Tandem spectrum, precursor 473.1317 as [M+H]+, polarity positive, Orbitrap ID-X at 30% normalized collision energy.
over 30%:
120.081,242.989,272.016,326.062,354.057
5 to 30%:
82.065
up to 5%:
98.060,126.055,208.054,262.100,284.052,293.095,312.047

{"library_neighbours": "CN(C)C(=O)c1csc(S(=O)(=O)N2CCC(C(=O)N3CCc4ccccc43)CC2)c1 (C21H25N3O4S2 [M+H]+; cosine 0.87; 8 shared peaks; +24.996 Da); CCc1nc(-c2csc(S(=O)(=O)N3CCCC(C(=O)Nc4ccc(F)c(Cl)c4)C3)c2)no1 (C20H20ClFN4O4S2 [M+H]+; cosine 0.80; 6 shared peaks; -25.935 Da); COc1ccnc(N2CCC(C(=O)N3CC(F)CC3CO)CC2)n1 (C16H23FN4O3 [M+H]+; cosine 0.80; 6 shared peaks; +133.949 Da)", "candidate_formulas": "C23H30Cl2O4S (+0.5 ppm), C22H24N4O4S2 (+1.1 ppm), C16H26ClF5N2O4S (+4.7 ppm); 201 CHNOPSFCl formulas within 5 ppm", "formula": "C22H24N4O4S2", "smiles": "Cc1nc(-c2cc(S(=O)(=O)N3CCC(C(=O)N4CCc5ccccc54)CC3)c(C)s2)no1"}
